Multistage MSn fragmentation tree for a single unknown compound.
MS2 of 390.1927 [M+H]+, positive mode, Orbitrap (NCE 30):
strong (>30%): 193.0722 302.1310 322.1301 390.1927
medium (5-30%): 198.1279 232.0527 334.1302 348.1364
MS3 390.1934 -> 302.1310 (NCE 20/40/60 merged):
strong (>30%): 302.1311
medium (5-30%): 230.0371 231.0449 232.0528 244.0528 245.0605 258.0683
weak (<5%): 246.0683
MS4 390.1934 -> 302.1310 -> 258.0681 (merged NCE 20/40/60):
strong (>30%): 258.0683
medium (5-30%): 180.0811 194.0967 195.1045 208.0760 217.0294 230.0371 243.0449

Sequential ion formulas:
C22H24N5O2+ -(C3H8N2O)-> C19H16N3O+ -(C3H8)-> C16H8N3O+
- Which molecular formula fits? C22H23N5O2
- Identify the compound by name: Roquefortine C
- Deduced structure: C=CC(C)(C)C12CC3C(=O)NC(=Cc4cnc[nH]4)C(=O)N3C1Nc1ccccc12
- What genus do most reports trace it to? Penicillium
